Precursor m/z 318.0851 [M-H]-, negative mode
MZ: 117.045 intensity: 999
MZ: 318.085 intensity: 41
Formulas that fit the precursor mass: C10H14FN5O6 (-1.4 ppm), C16H12F3N3O (-2.7 ppm), C11H18N3O6P (-3.0 ppm), C13H21NO4S2 (+3.7 ppm), C10H17ClF3N3O3 (+4.1 ppm); 31 CHNOPSFCl formulas within 5 ppm. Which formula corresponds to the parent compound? C16H12F3N3O. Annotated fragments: 117.045 C7H5N2-. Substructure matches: amide, benzene ring, pyridine, trifluoromethyl. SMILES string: O=C(NCc1cccc(C(F)(F)F)c1)c1c[nH]c2ncccc12. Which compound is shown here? N-{[3-(TRIFLUOROMETHYL)PHENYL]METHYL}-1H-PYRROLO[2,3-B]PYRIDINE-3-CARBOXAMIDE. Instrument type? Orbitrap ID-X. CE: NCE 45%.
